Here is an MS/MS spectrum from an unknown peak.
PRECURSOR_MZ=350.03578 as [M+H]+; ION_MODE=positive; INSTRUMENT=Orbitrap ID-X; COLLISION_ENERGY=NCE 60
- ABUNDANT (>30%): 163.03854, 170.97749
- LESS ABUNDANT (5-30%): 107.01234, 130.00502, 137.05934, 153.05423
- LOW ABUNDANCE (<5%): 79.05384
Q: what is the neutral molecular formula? C15H12ClN3O3S. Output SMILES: O=C(NC(=S)Nc1ccc(Cl)cn1)c1ccc2c(c1)OCCO2. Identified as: N-[(5-chloropyridin-2-yl)carbamothioyl]-2,3-dihydro-1,4-benzodioxine-6-carboxamide.
